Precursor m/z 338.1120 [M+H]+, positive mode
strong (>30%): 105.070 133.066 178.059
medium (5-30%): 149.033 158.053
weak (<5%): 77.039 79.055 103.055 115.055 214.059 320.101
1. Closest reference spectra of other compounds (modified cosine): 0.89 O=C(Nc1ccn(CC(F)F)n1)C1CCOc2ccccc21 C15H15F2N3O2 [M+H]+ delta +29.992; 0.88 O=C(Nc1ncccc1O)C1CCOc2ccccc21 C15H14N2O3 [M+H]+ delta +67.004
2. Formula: C16H14F3N3O2
3. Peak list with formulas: 178.059 C6H7F3N3+, 149.033 C5H4F3N2+, 79.055 C6H7+
4. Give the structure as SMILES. C1Oc2ccccc2CC1C(=O)NCc1ncc(C(F)(F)F)cn1
5. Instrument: Bruker timsTOF Pro 2
6. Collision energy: 40 eV
7. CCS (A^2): 171.1
